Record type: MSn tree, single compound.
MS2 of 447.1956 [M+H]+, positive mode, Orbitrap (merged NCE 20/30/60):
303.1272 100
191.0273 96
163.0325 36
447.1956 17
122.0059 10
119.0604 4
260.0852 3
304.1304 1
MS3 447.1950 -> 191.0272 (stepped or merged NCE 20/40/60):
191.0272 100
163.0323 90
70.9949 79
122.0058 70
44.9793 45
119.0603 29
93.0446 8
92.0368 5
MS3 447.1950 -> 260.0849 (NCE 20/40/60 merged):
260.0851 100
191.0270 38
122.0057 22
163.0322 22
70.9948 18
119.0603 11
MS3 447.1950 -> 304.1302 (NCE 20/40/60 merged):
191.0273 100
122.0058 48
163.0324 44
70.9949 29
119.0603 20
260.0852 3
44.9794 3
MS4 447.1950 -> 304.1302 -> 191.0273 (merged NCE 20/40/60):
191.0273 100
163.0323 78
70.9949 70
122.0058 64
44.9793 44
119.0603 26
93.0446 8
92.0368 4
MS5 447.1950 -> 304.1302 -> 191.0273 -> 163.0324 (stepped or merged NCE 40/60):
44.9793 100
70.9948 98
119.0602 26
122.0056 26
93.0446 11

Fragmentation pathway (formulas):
C24H27N6OS+ -(C15H20N4)-> C9H7N2OS+
C24H27N6OS+ -(C11H13N3)-> C13H14N3OS+
Which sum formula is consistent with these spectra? C24H26N6OS
Structure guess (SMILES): Cc1nc(-n2cccc2)sc1C(=O)N1CCN(CCn2ccnc2-c2ccccc2)CC1
